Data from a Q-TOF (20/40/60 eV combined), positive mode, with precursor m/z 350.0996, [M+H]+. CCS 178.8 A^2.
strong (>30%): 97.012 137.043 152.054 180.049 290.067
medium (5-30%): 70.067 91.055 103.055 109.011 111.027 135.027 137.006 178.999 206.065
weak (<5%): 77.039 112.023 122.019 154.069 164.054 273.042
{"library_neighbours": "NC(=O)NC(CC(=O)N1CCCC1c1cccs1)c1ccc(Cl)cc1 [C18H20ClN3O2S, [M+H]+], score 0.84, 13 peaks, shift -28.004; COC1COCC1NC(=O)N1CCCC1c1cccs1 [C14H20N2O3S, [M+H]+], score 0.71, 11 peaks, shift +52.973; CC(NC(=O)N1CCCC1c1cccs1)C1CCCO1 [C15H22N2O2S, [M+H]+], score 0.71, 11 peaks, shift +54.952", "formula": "C16H19N3O2S2", "fragments": "290.067 C15H16NOS2+; 180.049 C9H10NOS+; 152.054 C8H10NS+; 137.043 C8H9S+; 97.012 C5H5S+", "smiles": "NC(=O)NC(CC(=O)N1CCCC1c1cccs1)c1cccs1"}
